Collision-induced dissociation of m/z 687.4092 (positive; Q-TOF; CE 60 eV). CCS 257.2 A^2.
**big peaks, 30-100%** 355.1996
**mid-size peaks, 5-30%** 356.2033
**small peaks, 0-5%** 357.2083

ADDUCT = [2M+Na]+
FORMULA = C19H28N2O3
